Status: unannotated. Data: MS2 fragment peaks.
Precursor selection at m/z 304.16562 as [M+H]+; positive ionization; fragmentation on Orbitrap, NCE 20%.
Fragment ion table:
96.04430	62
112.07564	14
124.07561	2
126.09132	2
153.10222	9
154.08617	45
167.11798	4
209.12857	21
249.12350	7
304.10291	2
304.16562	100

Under [M+H]+, neutral M equals 304.16562 - 1.0073 = 303.1583 Da.
5 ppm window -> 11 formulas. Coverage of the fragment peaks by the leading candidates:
C16H21N3O3 +0.2 ppm, 100%
C11H22ClN7O +3.0 ppm, 69%
C10H22N7O2P +3.6 ppm, 96%
C13H22FN3O4 -3.6 ppm, 96%
We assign C16H21N3O3, which fits the MS/MS peaks best (+0.2 ppm; RDBE = 8).
Breaking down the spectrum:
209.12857 C11H17N2O2+, loss of C5H5NO
154.08617 C8H12NO2+, loss of C8H10N2O
153.10222 C8H13N2O+, loss of C8H9NO2
112.07564 C6H10NO+, loss of C10H12N2O2
96.04430 C5H6NO+, loss of C11H16N2O2
These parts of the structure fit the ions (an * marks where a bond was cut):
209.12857 *C1CN(C(=O)C2CCN(C(C)=O)CC2)C1
154.08617 *C(=O)C1CCN(C(C)=O)CC1
96.04430 *Oc1ccncc1
So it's CC(=O)N1CCC(C(=O)N2CC(Oc3ccncc3)C2)CC1, which fits C16H21N3O3.
